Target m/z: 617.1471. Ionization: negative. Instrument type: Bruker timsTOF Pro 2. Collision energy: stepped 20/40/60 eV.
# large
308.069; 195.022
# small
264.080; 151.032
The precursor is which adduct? [2M-H]-. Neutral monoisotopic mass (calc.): 309.0768. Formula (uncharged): C15H16ClNO4. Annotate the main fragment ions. 308.069 C15H15ClNO4-. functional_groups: carboxylic acid, amide, benzene ring, morpholine, aryl chloride. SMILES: O=C(O)C1COCCN1C(=O)C1CC1c1ccccc1Cl.
